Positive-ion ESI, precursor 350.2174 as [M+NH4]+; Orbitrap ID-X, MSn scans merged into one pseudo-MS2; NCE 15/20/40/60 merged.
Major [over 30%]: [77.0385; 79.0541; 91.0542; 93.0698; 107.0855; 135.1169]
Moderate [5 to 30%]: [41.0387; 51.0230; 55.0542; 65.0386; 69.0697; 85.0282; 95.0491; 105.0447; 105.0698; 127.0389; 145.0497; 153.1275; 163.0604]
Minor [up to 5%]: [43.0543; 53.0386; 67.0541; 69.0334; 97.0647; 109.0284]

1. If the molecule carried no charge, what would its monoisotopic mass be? 332.1835
2. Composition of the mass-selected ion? C16H32NO7+
3. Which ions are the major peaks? 135.1169 C10H15+; 107.0855 C8H11+; 93.0698 C7H9+
4. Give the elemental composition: C16H28O7
5. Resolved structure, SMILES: CC(C)C1(OC2OC(CO)C(O)C(O)C2O)CC=C(CO)CC1
